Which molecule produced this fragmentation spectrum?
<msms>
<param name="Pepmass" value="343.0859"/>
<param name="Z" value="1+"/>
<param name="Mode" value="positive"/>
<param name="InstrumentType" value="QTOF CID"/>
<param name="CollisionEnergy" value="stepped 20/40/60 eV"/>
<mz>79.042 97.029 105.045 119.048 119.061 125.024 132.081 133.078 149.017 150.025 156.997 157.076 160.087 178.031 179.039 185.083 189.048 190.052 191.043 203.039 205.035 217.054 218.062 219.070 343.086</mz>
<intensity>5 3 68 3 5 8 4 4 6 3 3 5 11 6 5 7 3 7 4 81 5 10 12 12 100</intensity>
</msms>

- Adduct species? [M+H]+
- The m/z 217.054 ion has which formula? C10H9N4S+
- How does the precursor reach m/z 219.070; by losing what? C6H4O3
- What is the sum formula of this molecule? C16H14N4O3S
- Deduced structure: C=CCn1c(SCc2cc(=O)c(O)co2)nnc1-c1ccncc1
